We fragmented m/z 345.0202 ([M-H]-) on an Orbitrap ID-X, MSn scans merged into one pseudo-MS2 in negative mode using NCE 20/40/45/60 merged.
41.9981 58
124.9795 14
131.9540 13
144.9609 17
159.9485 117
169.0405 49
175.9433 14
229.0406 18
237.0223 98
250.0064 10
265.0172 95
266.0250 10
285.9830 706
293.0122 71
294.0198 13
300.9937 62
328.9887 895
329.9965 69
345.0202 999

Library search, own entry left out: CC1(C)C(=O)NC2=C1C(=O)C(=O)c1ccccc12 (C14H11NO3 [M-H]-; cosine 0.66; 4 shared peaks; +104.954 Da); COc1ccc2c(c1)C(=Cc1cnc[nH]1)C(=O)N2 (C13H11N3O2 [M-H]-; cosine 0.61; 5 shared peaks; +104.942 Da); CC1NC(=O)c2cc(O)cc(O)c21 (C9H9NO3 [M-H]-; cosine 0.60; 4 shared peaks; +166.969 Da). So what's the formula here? C17H12Cl2N2O2. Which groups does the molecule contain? amide; methoxy; benzene ring; pyridine; aryl chloride. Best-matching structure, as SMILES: COc1c(Cl)cc(C(=O)Nc2cccc3ncccc23)cc1Cl.
